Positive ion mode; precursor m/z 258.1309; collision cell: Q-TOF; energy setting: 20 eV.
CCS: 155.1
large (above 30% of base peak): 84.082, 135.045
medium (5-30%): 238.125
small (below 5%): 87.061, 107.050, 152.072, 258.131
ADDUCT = [M+H]+
FORMULA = C13H17F2NO2
FRAGMENTS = 238.125 C13H17FNO2+, 135.045 C8H7O2+, 84.082 C5H10N+
DIAGNOSTIC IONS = 135.045 = methylenedioxybenzyl or methoxybenzoyl
SMILES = COc1cccc(C(=O)NCCCC(C)(F)F)c1
